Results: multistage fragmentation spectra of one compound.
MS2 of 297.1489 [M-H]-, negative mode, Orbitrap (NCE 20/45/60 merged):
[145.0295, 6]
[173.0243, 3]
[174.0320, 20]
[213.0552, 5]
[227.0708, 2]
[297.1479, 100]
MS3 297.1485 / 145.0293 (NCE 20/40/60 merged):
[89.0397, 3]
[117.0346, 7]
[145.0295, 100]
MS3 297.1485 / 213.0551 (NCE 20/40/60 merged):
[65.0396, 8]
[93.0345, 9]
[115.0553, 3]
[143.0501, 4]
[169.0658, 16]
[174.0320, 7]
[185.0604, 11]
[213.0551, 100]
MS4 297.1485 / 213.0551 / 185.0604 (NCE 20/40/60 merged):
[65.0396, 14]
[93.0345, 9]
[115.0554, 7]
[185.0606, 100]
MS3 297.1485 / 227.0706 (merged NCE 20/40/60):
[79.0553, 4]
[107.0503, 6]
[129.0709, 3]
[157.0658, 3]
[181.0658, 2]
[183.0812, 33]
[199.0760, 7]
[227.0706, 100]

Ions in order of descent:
C19H21O3-, minus C10H16O gives C9H5O2-
C19H21O3-, minus C6H12 gives C13H9O3-, minus CO gives C12H9O2-
C19H21O3-, minus C5H10 gives C14H11O3-
1. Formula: C19H22O3
2. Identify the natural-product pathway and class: Shikimates and Phenylpropanoids / Coumarins / Simple coumarins
3. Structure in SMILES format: CC(C)=CCCC(C)=CCc1c(O)ccc2ccc(=O)oc12
4. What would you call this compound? 8-geranylumbelliferone
5. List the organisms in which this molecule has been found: Atalantia buxifolia, Boronia lanceolata, Boronia inornata
